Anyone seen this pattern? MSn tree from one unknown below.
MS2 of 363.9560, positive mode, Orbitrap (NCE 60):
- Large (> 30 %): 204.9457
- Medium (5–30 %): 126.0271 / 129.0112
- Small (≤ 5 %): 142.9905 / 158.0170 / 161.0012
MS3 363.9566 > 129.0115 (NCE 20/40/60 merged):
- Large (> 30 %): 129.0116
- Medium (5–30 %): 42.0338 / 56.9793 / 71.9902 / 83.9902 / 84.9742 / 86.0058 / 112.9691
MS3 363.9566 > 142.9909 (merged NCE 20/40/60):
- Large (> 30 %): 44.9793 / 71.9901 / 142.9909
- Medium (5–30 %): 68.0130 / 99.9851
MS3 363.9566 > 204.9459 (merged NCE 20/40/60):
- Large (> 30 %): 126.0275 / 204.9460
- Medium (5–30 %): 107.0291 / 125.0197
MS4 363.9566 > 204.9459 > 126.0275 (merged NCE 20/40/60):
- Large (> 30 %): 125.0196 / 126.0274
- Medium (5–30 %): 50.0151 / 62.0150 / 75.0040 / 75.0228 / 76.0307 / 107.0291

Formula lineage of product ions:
C11H9BrF2N3O2S+ -(C7H4BrF2NO)-> C4H5N2OS+
C11H9BrF2N3O2S+ -(C7H6BrF2N)-> C4H3N2O2S+
C11H9BrF2N3O2S+ -(C4H5N3O2S)-> C7H4BrF2+ -(Br)-> C7H4F2+
1. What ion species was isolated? [M+H]+
2. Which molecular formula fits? C11H8BrF2N3O2S
3. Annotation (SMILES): O(Cc1c(F)cc(Br)cc1F)c1nsc(N)c1C(N)=O
4. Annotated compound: 5-Amino-3-((4-bromo-2,6-difluorobenzyl)oxy)isothiazole-4-carboxamide
